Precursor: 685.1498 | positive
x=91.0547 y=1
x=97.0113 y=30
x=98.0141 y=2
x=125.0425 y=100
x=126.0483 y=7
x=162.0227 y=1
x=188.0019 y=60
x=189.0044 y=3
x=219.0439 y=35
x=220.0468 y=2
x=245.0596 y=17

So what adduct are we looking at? [2M+H]+. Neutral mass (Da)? 342.0708. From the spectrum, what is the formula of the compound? C14H18N2O4S2. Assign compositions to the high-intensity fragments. 188.0019 C6H6NO4S+; 125.0425 C7H9S+; 97.0113 C5H5S+. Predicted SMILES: CNS(=O)(=O)c1cc(C(=O)N(C)C(C)Cc2cccs2)co1. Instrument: Bruker timsTOF Pro 2. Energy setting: 60 eV. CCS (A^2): 240.6.
